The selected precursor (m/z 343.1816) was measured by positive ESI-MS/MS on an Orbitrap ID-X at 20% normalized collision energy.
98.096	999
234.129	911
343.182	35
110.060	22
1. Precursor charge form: [M+H]+
2. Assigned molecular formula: C20H23FN2O2
3. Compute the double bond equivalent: 10
4. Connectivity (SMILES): Cc1cccnc1OCC1CCN(C(=O)Cc2ccc(F)cc2)CC1
